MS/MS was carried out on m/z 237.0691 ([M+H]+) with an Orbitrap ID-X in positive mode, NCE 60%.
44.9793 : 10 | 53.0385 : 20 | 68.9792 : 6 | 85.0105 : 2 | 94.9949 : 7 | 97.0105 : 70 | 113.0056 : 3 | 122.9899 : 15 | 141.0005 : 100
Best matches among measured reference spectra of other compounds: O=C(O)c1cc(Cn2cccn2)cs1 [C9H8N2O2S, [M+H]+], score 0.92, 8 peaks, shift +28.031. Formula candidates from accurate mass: C11H12N2O2S (-0.5 ppm), C11H9F5 (-2.6 ppm), C19H8 (-3.3 ppm), C6H12F4N2OS (+5.0 ppm); 10 CHNOPSFCl formulas within 5 ppm. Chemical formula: C11H12N2O2S. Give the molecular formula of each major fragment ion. 141.0005 C6H5O2S+; 122.9899 C6H3OS+; 97.0105 C5H5S+. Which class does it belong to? Organoheterocyclic compounds > Thiophenes > Thiophene carboxylic acids and derivatives. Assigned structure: Cc1cc(C)n(Cc2csc(C(=O)O)c2)n1.
